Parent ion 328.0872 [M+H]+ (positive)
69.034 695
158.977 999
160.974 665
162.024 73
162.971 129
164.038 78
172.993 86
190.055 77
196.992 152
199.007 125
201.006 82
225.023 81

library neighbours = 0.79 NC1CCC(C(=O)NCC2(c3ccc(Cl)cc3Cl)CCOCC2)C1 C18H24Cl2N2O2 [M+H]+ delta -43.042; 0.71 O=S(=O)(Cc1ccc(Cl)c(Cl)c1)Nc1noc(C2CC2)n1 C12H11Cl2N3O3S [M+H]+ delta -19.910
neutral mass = 327.0793
candidate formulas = C10H8F3N9O (-1.4 ppm), C16H19Cl2NO2 (+2.0 ppm), C12H11F6N3O (-2.2 ppm), C22H14ClN (-4.7 ppm), C9H16Cl2FN7O (+6.7 ppm); 73 CHNOPSFCl formulas within 10 ppm
formula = C16H19Cl2NO2
fragments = 225.023 C12H11Cl2+, 199.007 C10H9Cl2+, 196.992 C10H7Cl2+, 190.055 C12H11Cl+, 172.993 C8H7Cl2+, 164.038 C10H9Cl+, 158.977 C7H5Cl2+, 69.034 C4H5O+
groups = amide, benzene ring, aryl chloride
smiles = O=C(NCC1(c2ccc(Cl)cc2Cl)CCOCC1)C1CC1
name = N-{[4-(2,4-dichlorophenyl)oxan-4-yl]methyl}cyclopropanecarboxamide
instrument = Bruker timsTOF Pro 2
collision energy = 40 eV
ccs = 169.7
